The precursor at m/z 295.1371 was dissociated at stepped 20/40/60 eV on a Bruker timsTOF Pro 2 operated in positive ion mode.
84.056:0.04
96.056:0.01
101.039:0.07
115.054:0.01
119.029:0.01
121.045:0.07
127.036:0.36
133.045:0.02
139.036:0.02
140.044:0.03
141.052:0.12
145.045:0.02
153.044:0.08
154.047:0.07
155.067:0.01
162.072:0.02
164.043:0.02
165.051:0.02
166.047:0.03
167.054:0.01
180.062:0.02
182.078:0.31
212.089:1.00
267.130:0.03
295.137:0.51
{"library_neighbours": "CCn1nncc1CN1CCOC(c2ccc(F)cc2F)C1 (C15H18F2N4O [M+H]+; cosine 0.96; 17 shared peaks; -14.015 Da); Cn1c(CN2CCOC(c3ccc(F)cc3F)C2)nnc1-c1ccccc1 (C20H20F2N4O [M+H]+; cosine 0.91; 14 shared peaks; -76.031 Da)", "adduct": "[M+H]+", "formula": "C14H16F2N4O", "fragments": "212.089 C11H12F2NO+; 182.078 C10H10F2N+; 154.047 C8H6F2N+; 141.052 C8H7F2+; 127.036 C7H5F2+; 121.045 C8H6F+; 101.039 C8H5+; 84.056 C3H6N3+", "smiles": "Cn1nncc1CN1CCOC(c2ccc(F)cc2F)C1"}
